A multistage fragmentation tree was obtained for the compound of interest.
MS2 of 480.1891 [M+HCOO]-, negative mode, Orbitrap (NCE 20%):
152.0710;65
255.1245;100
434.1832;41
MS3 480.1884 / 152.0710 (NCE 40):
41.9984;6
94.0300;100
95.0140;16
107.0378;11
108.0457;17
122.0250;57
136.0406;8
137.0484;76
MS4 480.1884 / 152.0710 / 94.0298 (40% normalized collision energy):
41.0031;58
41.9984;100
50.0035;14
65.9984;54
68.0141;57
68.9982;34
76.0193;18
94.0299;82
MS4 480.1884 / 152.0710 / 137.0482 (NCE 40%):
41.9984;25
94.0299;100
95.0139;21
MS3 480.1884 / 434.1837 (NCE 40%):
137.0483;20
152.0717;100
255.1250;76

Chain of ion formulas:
C24H26N5O6-, minus C16H16N4O4 gives C8H10NO2-, minus C3H6O gives C5H4NO-
C24H26N5O6-, minus C16H16N4O4 gives C8H10NO2-, minus CH3 gives C7H7NO2-
C24H26N5O6-, minus CH2O2 gives C23H24N5O4-
{"formula": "C23H25N5O4", "name": "3-(3,5-DIMETHOXYPHENYL)-1-{3-[6-(MORPHOLIN-4-YL)PYRIDAZIN-3-YL]PHENYL}UREA", "smiles": "COc1cc(NC(=O)Nc2cccc(-c3ccc(N4CCOCC4)nn3)c2)cc(OC)c1"}
